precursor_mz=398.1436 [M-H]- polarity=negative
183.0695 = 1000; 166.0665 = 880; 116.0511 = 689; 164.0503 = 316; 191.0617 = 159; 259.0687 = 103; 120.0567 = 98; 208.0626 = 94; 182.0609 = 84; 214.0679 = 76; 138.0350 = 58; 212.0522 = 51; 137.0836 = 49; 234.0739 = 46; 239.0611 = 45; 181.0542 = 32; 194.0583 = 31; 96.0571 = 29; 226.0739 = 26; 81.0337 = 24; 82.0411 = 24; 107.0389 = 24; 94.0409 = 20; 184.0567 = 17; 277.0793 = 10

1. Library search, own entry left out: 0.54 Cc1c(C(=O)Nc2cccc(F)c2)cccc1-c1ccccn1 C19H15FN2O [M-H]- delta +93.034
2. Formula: C20H19F2N5O2
3. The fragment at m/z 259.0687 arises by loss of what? C6H9N3O
4. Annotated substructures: amide, aniline nitrogen, benzene ring
5. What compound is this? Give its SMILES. O(c1ccc(Nc2ccccc2C(=O)NC2CCc3ncnn3C2)cc1)C(F)F
6. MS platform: Bruker timsTOF Pro 2
7. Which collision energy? 60 eV
8. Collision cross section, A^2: 195.3
